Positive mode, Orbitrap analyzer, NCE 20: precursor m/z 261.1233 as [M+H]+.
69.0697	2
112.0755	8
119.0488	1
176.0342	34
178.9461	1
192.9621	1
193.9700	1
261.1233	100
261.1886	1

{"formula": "C14H16N2O3", "fragments": "176.0342 C9H6NO3+, 112.0755 C6H10NO+", "smiles": "O=C1COc2ccc(C(=O)N3CCCCC3)cc2N1"}
